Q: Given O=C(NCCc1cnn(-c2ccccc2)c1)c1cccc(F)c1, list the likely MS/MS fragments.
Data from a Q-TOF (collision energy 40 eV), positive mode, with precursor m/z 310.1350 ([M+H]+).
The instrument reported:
dominant | 123.024 171.092 95.029
intermediate | 104.050 144.081 77.039 130.065 156.069
minor | 155.062 75.023 117.070 127.055 143.073
